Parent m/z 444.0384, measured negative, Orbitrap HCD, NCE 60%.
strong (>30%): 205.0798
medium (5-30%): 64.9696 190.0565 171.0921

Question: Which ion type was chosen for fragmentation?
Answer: [M+Cl]-
Question: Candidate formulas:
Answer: C18H20ClN3O2S2 (+1.1 ppm), C10H22Cl2N5O6P (+1.3 ppm), C11H18Cl2N9O2P (-2.0 ppm), C14H10F3N9OS (+2.2 ppm), C15H19Cl2F2N5S (-4.0 ppm); 110 CHNOPSFCl formulas within 5 ppm
Question: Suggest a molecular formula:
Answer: C18H20ClN3O2S2
Question: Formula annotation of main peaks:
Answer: 205.0798 C11H13N2S-; 190.0565 C10H10N2S-; 64.9696 HO2S-
Question: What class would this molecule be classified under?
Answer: Benzene and substituted derivatives / Halobenzenes
Question: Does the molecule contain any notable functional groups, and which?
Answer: sulfonamide, benzene ring, thiophene, pyrazole, aryl chloride
Question: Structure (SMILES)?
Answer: Cc1[nH]nc(-c2c(C)sc(C)c2S(=O)(=O)NCc2ccc(Cl)cc2)c1C
Question: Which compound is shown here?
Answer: N-[(4-CHLOROPHENYL)METHYL]-4-(3,4-DIMETHYL-1H-PYRAZOL-5-YL)-2,5-DIMETHYLTHIOPHENE-3-SULFONAMIDE
